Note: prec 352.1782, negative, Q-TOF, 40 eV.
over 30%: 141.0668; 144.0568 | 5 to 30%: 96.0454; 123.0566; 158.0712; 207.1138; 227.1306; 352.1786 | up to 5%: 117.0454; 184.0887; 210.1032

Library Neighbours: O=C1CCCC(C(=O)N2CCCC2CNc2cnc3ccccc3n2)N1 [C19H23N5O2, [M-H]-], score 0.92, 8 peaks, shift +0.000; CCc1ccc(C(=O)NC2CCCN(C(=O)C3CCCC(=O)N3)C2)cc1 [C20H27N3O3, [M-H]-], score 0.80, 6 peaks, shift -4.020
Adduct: [M-H]-
Formula: C19H23N5O2
Fragments: 227.1306 C13H15N4-, 210.1032 C13H12N3-, 207.1138 C11H15N2O2-, 158.0712 C9H8N3-, 144.0568 C8H6N3-, 141.0668 C6H9N2O2-, 123.0566 C6H7N2O-, 96.0454 C5H6NO-
Smiles: O=C1CCCC(C(=O)NC2CCCN(c3cnc4ccccc4n3)C2)N1
